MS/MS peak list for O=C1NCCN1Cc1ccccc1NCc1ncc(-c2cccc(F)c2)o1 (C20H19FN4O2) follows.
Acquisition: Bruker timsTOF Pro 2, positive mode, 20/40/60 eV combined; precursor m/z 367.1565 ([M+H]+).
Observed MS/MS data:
281.1092 100 <C17H14FN2O+>, 118.0655 66 <C8H8N+>, 164.0511 41 <C9H7FNO+>, 99.0556 40 <C4H7N2O+>,
176.0511 30 <C10H7FNO+>, 121.0452 29, 109.0452 21 <C7H6F+>, 91.0545 12 <C7H7+>
